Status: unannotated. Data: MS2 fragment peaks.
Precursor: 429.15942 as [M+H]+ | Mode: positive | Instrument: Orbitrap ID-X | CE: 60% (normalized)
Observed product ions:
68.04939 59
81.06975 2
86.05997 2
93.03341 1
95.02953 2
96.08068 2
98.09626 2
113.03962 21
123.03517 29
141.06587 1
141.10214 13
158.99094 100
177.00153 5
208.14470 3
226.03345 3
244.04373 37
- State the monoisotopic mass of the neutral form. 428.1530
- Precursor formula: C18H26FN4O5S+
- Assign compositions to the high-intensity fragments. 244.04373 C10H11FNO3S+, 158.99094 C6H4FO2S+, 141.10214 C7H13N2O+, 68.04939 C4H6N+
- Calculated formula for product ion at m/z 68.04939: C4H6N+
- Single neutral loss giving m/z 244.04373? C8H15N3O2
- Which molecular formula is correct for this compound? C18H25FN4O5S
- What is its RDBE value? 8
- What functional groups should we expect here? amide; alcohol; sulfonamide; urea; benzene ring; piperidine; pyrrolidine
- Which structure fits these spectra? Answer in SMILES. NC(=O)N1CCCC(CNC(=O)C2CC(O)CN2S(=O)(=O)c2ccc(F)cc2)C1
